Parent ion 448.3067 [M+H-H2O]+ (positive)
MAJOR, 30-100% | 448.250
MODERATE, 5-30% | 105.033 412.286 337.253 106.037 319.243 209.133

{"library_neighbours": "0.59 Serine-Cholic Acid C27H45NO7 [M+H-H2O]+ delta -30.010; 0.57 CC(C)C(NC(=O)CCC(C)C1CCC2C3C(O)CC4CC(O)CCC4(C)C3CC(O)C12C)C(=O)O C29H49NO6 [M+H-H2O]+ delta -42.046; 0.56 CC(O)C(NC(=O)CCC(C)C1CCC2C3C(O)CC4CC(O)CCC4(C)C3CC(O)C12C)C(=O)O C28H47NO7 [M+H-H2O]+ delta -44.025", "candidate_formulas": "C23H44FNO7 (-0.4 ppm), C26H43NO6 (+2.0 ppm), C21H45Cl2N7 (-2.9 ppm), C21H44ClN5O4 (+3.9 ppm), C25H44N3O3P (-4.4 ppm); 23 CHNOPSFCl formulas within 5 ppm", "formula": "C26H43NO6", "instrument": "Orbitrap ID-X", "collision_energy": "20% (normalized)"}
